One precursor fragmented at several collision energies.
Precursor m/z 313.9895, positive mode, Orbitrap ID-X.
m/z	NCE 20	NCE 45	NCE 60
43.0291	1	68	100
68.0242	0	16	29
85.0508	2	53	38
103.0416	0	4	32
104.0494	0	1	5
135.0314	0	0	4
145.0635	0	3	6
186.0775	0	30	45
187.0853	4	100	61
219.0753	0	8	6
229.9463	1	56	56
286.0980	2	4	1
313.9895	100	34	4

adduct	[M+H]+
fragments	187.0853 C9H9N5+; 186.0775 C9H8N5+
formula	C9H8IN5
smiles	Nc1nc(N)nc(-c2ccc(I)cc2)n1
